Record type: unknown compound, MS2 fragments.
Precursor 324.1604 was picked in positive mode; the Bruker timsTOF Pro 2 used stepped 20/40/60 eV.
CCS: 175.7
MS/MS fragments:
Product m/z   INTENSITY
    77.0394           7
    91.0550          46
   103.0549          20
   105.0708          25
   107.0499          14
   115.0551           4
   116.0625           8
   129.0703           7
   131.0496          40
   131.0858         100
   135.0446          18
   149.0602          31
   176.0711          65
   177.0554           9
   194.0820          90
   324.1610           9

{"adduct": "[M+H]+", "formula": "C20H21NO3", "smiles": "CC1(NC(=O)CCc2ccc(C(=O)O)cc2)Cc2ccccc2C1"}
